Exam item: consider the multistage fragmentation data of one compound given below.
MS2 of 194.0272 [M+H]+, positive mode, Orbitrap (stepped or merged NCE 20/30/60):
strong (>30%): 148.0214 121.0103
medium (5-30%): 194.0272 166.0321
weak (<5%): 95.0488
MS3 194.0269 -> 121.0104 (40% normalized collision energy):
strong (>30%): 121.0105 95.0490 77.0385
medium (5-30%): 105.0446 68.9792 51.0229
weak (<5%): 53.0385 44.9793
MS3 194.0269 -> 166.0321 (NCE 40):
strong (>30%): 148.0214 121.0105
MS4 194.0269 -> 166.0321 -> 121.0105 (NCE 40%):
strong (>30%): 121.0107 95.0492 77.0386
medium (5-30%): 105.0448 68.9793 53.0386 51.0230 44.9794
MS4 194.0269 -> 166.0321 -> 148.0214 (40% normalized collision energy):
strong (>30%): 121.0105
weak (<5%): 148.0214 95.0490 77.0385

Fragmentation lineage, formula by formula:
C9H8NO2S+ -(CO)-> C8H8NOS+ -(CH3NO)-> C7H5S+
C9H8NO2S+ -(CO)-> C8H8NOS+ -(H2O)-> C8H6NS+
Question: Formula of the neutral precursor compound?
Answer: C9H7NO2S
Question: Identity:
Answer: 1,2-Benzisothiazole-3-acetic acid
Question: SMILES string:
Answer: c1cccc2c(CC(=O)O)nsc12
